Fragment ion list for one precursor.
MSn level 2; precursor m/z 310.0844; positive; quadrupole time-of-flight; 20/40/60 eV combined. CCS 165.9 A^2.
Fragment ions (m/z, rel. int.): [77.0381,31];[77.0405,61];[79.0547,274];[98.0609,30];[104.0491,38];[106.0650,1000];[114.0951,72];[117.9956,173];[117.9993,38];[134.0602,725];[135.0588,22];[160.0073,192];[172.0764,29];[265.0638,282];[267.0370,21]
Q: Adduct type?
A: [M+H]+
Q: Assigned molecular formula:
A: C13H15N3O4S
Q: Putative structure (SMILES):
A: Cc1noc(C)c1S(=O)(=O)NC(C(N)=O)c1ccccc1
Q: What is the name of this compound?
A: 2-(3,5-dimethyl-1,2-oxazole-4-sulfonamido)-2-phenylacetamide
